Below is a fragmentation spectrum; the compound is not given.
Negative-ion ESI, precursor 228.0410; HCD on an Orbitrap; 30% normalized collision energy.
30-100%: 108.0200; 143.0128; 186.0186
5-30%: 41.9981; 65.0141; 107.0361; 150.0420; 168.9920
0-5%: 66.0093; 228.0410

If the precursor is [M-H]-, then M = 228.0410 + 1.0073 = 229.0483 Da.
Even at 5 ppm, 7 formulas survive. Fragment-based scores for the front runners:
C9H9F2N3S -1.1 ppm, 39%
C6H8ClN7O +1.7 ppm, 100%
C11H7N3O3 -2.0 ppm, 90%
C6H7F4N3O2 +3.7 ppm, 79%
m/z 168.9920 fits C5H2ClN4O- from C6H8ClN7O but has no sub-formula in C11H7N3O3.
Given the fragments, C6H8ClN7O is the most plausible formula (+1.7 ppm; RDBE 6).
Breaking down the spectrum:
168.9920 C5H2ClN4O-, loss of CH5N3
143.0128 C4H4ClN4-, loss of C2H3N3O
107.0361 C4H3N4-, loss of C2H4ClN3O
66.0093 C2N3-, loss of C4H7ClN4O
41.9981 CNO-, loss of C5H7ClN6; cyanate
Observed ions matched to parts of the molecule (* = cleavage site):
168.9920 *C(=O)c1nc(Cl)c(N)nc1N
143.0128 *c1nc(Cl)c(N)nc1N
107.0361 *c1nc(*)c(N)nc1N
Annotated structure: Amiloride (C6H8ClN7O), NC(N)=NC(=O)c1nc(Cl)c(N)nc1N
Compound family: Organoheterocyclic compounds > Diazines > Pyrazines
